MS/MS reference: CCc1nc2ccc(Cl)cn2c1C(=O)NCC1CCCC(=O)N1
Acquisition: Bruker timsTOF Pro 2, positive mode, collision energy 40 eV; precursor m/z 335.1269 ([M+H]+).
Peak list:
207.033 100
181.053 17
179.038 21
166.030 3
155.082 5
137.071 2
111.996 6
